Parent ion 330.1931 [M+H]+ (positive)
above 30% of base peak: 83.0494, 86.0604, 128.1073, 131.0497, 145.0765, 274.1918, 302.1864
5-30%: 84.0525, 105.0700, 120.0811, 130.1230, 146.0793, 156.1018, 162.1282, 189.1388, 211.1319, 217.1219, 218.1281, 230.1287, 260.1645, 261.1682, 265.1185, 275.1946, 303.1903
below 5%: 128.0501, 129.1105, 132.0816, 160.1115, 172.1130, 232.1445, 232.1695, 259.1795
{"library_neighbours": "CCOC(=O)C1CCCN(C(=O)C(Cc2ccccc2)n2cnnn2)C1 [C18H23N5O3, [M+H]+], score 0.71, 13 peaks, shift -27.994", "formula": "C17H23N5O2", "groups": "amide; benzene ring", "smiles": "CCN(CC1CCOC1)C(=O)C(Cc1ccccc1)n1cnnn1", "name": "N-ethyl-N-[(oxolan-3-yl)methyl]-3-phenyl-2-(1H-1,2,3,4-tetrazol-1-yl)propanamide", "instrument": "Bruker timsTOF Pro 2", "collision_energy": "20 eV", "ccs": "176.4"}
